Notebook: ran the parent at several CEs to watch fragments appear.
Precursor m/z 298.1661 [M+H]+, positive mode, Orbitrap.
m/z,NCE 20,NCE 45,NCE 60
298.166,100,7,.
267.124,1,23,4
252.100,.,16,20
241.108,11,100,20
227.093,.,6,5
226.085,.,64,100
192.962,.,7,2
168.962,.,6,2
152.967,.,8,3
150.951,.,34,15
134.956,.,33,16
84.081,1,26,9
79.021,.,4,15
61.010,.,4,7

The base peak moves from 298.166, C16H20N5O+, at the lowest energy to 226.085, C12H10N4O+, at the highest.
{"fragments": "267.124 C15H15N4O+, 252.100 C14H12N4O+, 241.108 C13H13N4O+, 226.085 C12H10N4O+, 84.081 C5H10N+", "formula": "C16H19N5O", "class": "Organic nitrogen compounds > Organonitrogen compounds > Amines", "smiles": "CN1CCN(c2cc3c(nn2)Oc2ccccc2N3C)CC1", "name": "Pipofezine"}
